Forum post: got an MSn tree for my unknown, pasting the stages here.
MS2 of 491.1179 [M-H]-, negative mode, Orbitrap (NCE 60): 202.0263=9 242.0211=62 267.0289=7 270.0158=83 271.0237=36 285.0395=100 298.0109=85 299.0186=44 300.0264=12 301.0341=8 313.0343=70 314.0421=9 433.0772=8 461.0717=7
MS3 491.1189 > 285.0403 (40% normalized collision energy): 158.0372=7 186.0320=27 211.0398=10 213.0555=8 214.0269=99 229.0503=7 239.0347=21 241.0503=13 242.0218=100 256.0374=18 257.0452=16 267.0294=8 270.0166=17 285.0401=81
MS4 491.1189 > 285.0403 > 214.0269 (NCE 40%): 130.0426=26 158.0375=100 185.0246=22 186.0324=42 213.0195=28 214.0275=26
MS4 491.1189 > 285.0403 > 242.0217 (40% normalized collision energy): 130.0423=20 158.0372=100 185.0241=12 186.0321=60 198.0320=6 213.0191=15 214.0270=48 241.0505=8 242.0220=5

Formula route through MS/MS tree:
C23H23O12- -(C8H14O6)-> C15H9O6- -(C2H3O)-> C13H6O5-
Q: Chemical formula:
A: C23H24O12
Q: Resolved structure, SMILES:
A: COc1c(OC2OC(CO)C(O)C(O)C2O)cc2c(c1O)C(=O)c1c(cc(C)c(O)c1OC)C2=O
Q: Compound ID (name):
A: 3-(beta-D-Glucopyranosyloxy)-1,7-dihydroxy-2,8-dimethoxy-6-methyl-9,10-anthracenedione
Q: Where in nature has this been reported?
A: Senna obtusifolia, Senna tora
